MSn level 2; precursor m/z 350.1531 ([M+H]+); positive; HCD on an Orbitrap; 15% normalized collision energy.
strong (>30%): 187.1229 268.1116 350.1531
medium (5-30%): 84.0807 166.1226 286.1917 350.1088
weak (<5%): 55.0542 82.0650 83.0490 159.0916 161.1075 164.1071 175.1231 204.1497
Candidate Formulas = C17H23N3O3S (-0.5 ppm), C17H20F5NO (-2.0 ppm), C11H24N7O2PS (+2.4 ppm), C14H24FN3O4S (-3.8 ppm); 31 CHNOPSFCl formulas within 5 ppm
Formula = C17H23N3O3S
Fragments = 286.1917 C17H24N3O+, 268.1116 C12H18N3O2S+, 187.1229 C12H15N2+, 166.1226 C10H16NO+, 84.0807 C5H10N+
Rdbe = 8
Groups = amide; aniline nitrogen; sulfonamide; benzene ring; piperidine
Smiles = c12ccccc1N(C1CCN(C(=O)C3CCC3)CC1)S(=O)(=O)N2C
